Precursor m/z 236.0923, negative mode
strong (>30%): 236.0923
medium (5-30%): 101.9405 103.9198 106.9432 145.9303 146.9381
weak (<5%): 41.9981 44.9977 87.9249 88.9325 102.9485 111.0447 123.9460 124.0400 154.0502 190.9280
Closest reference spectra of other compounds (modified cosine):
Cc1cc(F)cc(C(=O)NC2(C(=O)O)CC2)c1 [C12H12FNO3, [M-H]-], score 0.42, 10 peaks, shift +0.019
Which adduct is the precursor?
[M-H]-
Possible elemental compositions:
C10H17F2NOS (-1.3 ppm), C6H16N5O3P (+2.1 ppm), C12H15NO4 (-2.2 ppm), C13H16FNS (+3.5 ppm); 5 CHNOPSFCl formulas within 5 ppm
Provide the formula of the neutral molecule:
C12H15NO4
double_bond_equivalents:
6
MS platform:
Orbitrap ID-X
CE:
NCE 20
